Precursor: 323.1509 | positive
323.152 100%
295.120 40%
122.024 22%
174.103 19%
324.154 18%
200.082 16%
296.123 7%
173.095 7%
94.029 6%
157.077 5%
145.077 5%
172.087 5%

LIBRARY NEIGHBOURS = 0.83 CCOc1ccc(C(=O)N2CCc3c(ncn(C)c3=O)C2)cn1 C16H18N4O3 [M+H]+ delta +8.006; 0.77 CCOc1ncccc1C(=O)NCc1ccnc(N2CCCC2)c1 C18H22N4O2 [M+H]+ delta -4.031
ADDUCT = [M+H]+
CANDIDATE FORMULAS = C13H21F3N4S (-0.9 ppm), C18H18N4O2 (+2.0 ppm), C13H16F2N8 (-9.2 ppm); 39 CHNOPSFCl formulas within 10 ppm
FORMULA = C18H18N4O2
FRAGMENTS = 295.120 C16H15N4O2+; 174.103 C10H12N3+; 122.024 C6H4NO2+
NEUTRAL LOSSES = C2H4 (ethylene) to 295.120
SMILES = CCOc1ccc(C(=O)Nc2cccc(-c3nccn3C)c2)cn1
NAME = 6-ethoxy-N-[3-(1-methyl-1H-imidazol-2-yl)phenyl]pyridine-3-carboxamide
INSTRUMENT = Bruker timsTOF Pro 2
COLLISION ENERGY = 20/40/60 eV combined
CCS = 187.8
